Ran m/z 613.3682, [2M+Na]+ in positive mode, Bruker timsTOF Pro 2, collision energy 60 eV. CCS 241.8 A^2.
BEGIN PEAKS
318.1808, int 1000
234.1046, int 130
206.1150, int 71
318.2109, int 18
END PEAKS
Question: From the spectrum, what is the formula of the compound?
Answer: C15H25N3O3
Question: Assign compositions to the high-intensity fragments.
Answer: 206.1150 C10H17NNaO2+
Question: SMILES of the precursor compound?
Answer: COC1CN(C(=O)CCc2nc(C(C)C)no2)CCC1C
Question: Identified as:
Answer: 1-(3-methoxy-4-methylpiperidin-1-yl)-3-[3-(propan-2-yl)-1,2,4-oxadiazol-5-yl]propan-1-one
